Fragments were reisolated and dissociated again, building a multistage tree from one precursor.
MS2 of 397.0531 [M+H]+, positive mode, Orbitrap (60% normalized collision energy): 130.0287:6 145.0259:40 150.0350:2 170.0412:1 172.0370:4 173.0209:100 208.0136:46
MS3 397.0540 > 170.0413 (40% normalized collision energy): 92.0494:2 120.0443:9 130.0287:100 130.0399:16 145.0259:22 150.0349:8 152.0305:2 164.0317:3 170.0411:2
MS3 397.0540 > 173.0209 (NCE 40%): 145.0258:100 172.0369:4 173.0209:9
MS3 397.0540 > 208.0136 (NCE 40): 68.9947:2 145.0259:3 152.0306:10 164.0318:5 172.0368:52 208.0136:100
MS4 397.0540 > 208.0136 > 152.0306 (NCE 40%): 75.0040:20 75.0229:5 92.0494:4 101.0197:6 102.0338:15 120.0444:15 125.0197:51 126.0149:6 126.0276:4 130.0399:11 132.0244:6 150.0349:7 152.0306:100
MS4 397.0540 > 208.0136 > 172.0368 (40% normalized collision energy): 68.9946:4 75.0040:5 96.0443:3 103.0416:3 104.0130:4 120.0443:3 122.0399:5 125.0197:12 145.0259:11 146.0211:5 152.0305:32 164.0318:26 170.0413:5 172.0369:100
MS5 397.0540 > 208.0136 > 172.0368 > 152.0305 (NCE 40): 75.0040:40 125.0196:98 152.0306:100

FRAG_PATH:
C16H12ClF6N2O+ -(C8H6ClF4N)-> C8H6F2NO+
C16H12ClF6N2O+ -(C8H8ClF3N2)-> C8H4F3O+
C16H12ClF6N2O+ -(C8H6F3NO)-> C8H6ClF3N+ -(ClFH2)-> C8H4F2N+
C16H12ClF6N2O+ -(C8H6F3NO)-> C8H6ClF3N+ -(ClH)-> C8H5F3N+ -(FH)-> C8H4F2N+
1. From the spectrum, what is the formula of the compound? C16H11ClF6N2O
2. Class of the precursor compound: Trifluoromethylbenzenes
3. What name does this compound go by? Fluopyram
4. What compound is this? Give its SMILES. O=C(NCCc1ncc(C(F)(F)F)cc1Cl)c1ccccc1C(F)(F)F
